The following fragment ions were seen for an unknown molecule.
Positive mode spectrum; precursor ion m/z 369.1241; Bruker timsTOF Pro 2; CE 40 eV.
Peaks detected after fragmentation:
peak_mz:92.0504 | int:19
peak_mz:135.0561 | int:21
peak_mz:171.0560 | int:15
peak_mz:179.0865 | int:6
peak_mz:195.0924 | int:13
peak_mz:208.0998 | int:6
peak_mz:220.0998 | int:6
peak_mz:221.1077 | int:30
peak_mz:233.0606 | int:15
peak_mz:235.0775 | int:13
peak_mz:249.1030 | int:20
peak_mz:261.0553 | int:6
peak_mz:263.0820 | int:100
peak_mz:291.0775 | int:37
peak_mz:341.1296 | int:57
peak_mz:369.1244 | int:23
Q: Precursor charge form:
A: [M+H]+
Q: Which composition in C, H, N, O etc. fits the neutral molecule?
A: C23H16N2O3
Q: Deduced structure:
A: Cc1ccc(N2C(=O)c3oc4ccccc4c(=O)c3C2c2ccccc2)nc1
